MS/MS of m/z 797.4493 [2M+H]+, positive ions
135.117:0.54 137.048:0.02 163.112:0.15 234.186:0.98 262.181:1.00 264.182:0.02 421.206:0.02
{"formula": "C23H30N2O4", "smiles": "CC(C)C(NC(=O)C12CC3CC(CC(C3)C1)C2)C(=O)Nc1ccc2c(c1)OCO2", "instrument": "Bruker timsTOF Pro 2", "collision_energy": "60 eV", "ccs": "284.9"}
